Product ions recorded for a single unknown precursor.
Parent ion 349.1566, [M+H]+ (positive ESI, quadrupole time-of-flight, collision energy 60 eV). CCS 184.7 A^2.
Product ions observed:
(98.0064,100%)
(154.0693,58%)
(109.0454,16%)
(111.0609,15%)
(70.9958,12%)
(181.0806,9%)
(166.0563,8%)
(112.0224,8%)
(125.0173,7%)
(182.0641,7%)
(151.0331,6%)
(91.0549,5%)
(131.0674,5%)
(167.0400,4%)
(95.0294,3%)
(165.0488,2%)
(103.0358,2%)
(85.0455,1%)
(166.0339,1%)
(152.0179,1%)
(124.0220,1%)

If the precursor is [M+H]+, then M = 349.1566 - 1.0073 = 348.1493 Da.
Accurate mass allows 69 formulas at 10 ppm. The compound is C16H23F3N2OS (+2.9 ppm, 5 rings plus double bonds).
Can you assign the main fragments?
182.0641 C9H12NOS+, loss of C7H12F3N
166.0563 C8H10N2S+, loss of C8H14F3O
125.0173 C5H5N2S+, loss of C11H19F3O
111.0609 C7H8F+, loss of C9H16F2N2OS
98.0064 C4H4NS+, loss of C12H20F3NO
Which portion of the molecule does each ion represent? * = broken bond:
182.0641 *C(=O)Cc1csc(C(C)(C)C)n1
98.0064 *Cc1csc(*)n1
Match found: C16H23F3N2OS / CC(C)(C)c1nc(CC(=O)NC2CCC(C(F)(F)F)CC2)cs1
